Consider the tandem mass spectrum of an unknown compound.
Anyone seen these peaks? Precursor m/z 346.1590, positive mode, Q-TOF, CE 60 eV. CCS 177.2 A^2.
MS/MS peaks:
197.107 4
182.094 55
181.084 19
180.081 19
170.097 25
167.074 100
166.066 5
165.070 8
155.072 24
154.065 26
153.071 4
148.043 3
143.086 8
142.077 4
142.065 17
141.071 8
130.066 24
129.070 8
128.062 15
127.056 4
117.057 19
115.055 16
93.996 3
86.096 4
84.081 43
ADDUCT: [M+H]+
NEUTRAL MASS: 345.1511
FRAGMENTS: 170.097 C12H12N+, 167.074 C12H9N+, 154.065 C11H8N+, 130.066 C9H8N+, 84.081 C5H10N+
FORMULA: C18H23N3O2S
RDBE: 9
GROUPS: sulfonamide, benzene ring, indole, piperidine
SMILES: O=S(=O)(N1CC=C(c2c[nH]c3ccccc23)CC1)N1CCCCC1
